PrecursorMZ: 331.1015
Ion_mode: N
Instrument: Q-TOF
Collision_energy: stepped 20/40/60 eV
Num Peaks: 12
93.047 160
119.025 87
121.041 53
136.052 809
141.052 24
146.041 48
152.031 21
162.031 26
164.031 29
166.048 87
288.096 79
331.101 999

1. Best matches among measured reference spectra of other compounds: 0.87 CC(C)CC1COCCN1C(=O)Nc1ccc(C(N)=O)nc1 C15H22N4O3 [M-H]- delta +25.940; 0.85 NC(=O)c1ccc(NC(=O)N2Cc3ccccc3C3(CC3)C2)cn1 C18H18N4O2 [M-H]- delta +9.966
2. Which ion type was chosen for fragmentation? [M-H]-
3. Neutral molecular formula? C16H14F2N4O2
4. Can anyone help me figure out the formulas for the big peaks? 166.048 C9H6F2N-; 136.052 C6H6N3O-; 119.025 C6H3N2O-
5. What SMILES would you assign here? NC(=O)c1ccc(NC(=O)N2CCc3c(F)cc(F)cc3C2)cn1
